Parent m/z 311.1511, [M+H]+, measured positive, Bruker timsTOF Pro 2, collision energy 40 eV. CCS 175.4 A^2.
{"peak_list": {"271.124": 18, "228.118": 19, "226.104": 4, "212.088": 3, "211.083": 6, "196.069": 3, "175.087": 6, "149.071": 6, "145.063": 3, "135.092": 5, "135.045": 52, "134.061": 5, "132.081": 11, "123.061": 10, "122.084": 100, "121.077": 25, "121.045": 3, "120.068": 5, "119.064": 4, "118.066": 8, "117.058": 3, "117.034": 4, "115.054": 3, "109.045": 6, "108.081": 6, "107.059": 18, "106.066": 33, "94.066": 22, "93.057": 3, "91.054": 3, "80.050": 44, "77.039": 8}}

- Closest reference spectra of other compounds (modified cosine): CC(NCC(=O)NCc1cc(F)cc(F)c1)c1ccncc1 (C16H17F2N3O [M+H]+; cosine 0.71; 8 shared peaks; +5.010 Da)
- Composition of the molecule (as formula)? C17H18N4O2
- Ion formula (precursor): C17H19N4O2+
- Product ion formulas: 122.084 C7H10N2+; 106.066 C7H8N+; 80.050 C5H6N+
- What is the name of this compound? {[5-(4-methoxyphenyl)-1,2,4-oxadiazol-3-yl]methyl}[1-(pyridin-4-yl)ethyl]amine
- What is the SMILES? COc1ccc(-c2nc(CNC(C)c3ccncc3)no2)cc1
